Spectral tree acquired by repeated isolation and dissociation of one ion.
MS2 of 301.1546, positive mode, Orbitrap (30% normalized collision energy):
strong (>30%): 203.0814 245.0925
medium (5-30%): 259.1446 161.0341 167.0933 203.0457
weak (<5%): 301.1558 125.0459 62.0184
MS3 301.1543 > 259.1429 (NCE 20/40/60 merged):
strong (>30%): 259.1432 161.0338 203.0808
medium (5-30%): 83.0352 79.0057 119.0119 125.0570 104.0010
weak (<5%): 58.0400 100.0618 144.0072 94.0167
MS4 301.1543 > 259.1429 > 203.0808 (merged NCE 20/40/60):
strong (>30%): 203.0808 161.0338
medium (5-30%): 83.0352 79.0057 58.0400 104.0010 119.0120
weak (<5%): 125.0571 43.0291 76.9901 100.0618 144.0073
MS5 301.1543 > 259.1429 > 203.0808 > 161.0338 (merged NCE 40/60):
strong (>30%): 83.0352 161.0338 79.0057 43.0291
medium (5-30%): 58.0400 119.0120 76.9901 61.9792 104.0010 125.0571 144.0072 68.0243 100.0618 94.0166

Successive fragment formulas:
C12H22ClN6O+ -(C2H2O)-> C10H20ClN6+ -(C4H8)-> C6H12ClN6+ -(C3H6)-> C3H6ClN6+
adduct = [M+H]+
formula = C12H21ClN6O
smiles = CCCCN(NC(C)=O)c1nc(Cl)nc(NC(C)C)n1
